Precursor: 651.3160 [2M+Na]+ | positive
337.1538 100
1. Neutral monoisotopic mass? 314.1630
2. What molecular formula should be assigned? C18H22N2O3
3. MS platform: Bruker timsTOF Pro 2
4. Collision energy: 60 eV
5. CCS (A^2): 251.1
